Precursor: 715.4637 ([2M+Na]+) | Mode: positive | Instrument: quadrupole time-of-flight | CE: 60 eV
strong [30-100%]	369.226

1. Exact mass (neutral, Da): 346.2369
2. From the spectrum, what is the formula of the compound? C19H30N4O2
3. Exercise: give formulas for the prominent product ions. 369.226 C19H30N4NaO2+
